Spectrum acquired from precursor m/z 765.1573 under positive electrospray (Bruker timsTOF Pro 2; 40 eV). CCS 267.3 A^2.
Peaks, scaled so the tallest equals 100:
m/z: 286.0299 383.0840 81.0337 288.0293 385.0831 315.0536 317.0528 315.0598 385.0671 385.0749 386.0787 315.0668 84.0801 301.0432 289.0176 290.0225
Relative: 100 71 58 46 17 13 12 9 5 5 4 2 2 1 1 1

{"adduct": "[2M+H]+", "formula": "C17H19ClN2O4S", "smiles": "O=C(NCc1ccco1)c1cc(S(=O)(=O)N2CCCCC2)ccc1Cl"}
